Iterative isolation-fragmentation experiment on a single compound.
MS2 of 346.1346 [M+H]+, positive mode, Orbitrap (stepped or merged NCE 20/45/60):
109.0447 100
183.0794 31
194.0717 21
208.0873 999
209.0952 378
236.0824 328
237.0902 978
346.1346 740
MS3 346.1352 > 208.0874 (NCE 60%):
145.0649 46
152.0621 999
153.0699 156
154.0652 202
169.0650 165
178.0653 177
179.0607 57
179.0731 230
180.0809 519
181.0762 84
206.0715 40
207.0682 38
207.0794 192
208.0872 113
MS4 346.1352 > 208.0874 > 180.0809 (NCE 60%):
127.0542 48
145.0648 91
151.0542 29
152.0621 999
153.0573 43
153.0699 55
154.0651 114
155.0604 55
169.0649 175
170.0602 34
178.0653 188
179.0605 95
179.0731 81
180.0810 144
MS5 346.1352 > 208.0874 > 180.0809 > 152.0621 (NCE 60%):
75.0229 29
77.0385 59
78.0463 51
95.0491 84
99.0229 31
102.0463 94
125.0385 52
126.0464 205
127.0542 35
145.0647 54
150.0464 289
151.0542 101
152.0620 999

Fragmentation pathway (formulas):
C21H17FN3O+ -(C8H7FO)-> C13H10N3+ -(N2)-> C13H10N+ -(CH2N)-> C12H8+
{"formula": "C21H16FN3O", "name": "LolCDE-IN-1", "smiles": "c1c(OCc2ccc(F)cc2)cccc1-c1[nH]ncc1-c1ccncc1"}
